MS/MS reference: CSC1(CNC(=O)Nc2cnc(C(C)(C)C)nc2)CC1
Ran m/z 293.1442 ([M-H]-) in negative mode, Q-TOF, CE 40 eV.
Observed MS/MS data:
- strong (>30%): 150.104 [C8H12N3-]
- medium (5-30%): 135.081 134.073 [C7H8N3-]
